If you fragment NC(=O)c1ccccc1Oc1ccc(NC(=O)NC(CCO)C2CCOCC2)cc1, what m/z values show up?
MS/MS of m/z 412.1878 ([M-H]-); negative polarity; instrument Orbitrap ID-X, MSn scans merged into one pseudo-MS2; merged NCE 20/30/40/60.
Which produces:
41.998: 10 [CNO-];
93.035: 46 [C6H5O-];
107.037: 6 [C6H5NO-];
107.061: 7 [C6H7N2-];
109.066: 9 [C7H9O-];
110.061: 10 [C6H8NO-];
118.030: 4 [C7H4NO-];
120.045: 5 [C7H6NO-];
133.041: 6 [C7H5N2O-];
139.076: 10 [C8H11O2-];
140.072: 5 [C7H10NO2-];
184.077: 3 [C12H10NO-];
184.097: 21 [C9H14NO3-];
209.072: 4 [C13H9N2O-];
227.082: 100 [C13H11N2O2-];
412.188: 3 [C22H26N3O5-]
